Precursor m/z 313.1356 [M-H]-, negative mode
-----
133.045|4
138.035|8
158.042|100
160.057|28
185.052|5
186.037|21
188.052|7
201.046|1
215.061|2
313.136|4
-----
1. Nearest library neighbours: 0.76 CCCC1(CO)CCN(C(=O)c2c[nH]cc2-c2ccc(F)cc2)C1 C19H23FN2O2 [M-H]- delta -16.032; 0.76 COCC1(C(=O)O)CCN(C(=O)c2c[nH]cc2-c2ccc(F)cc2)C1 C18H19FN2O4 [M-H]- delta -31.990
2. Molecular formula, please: C18H19FN2O2
3. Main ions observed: 188.052 C11H7FNO-; 186.037 C11H5FNO-; 160.057 C10H7FN-; 158.042 C10H5FN-; 138.035 C10H4N-
4. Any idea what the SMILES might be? O=C(c1c[nH]cc1-c1ccc(F)cc1)N1CCC2(CCOC2)C1
5. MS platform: Bruker timsTOF Pro 2
6. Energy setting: 60 eV
7. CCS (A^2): 175.0
